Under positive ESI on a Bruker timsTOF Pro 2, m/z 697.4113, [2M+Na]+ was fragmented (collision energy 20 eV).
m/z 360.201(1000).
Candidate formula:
C16H27N5O3
Which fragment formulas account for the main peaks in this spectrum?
360.201 C16H27N5NaO3+
Degree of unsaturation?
6
